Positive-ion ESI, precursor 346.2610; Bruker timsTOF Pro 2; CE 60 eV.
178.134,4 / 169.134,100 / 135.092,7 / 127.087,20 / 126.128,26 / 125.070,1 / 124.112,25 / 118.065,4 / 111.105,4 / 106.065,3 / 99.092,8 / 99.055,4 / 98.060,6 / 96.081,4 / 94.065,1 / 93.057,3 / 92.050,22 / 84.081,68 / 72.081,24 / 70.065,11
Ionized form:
[M+H]+
What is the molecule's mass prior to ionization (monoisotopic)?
345.2529
Which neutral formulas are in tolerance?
C19H31N5O (+2.5 ppm), C14H31F4N5 (+6.3 ppm), C16H35N5OS (-7.3 ppm); 8 CHNOPSFCl formulas within 10 ppm
Which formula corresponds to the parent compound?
C19H31N5O
SMILES:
CC(CNC(=O)N1CCN(Cc2ccccn2)CC1)CN1CCCC1
